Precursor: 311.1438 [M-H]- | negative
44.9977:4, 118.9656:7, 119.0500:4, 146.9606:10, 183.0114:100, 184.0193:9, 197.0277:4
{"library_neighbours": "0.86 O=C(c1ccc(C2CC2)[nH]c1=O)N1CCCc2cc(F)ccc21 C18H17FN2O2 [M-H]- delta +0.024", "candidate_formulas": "C15H24N2O3S (+1.0 ppm), C8H24N8OS2 (-1.2 ppm), C12H25FN2O4S (-2.7 ppm), C12H22F2N2O5 (+4.5 ppm), C20H21FO2 (-4.7 ppm); 19 CHNOPSFCl formulas within 5 ppm", "formula": "C15H24N2O3S", "fragments": "44.9977 CHO2-", "smiles": "COC1(C(=O)O)CCN(Cc2nc(C(C)(C)C)cs2)CC1", "instrument": "Orbitrap ID-X", "collision_energy": "NCE 60"}
